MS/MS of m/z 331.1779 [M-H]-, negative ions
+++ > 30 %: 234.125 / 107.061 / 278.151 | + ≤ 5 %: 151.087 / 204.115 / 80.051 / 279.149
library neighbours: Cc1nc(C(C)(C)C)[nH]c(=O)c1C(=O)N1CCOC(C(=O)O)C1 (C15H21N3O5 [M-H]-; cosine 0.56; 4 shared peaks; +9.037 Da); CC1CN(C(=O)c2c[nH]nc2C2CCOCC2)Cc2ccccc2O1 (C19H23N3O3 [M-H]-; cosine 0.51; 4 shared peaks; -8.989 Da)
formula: C17H24N4O3
fragments: 278.151 C14H20N3O3-, 234.125 C12H16N3O2-, 151.087 C8H11N2O-, 107.061 C6H7N2-
name: rac-(5R,7S)-N-(2-cyanoethyl)-5,7-dimethyl-N-(oxan-4-yl)-1H,4H,5H,7H-pyrano[3,4-c]pyrazole-3-carboxamide
smiles: CC1Cc2c(C(=O)N(CCC#N)C3CCOCC3)n[nH]c2C(C)O1
instrument: Bruker timsTOF Pro 2
collision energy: 40 eV
ccs: 269.2
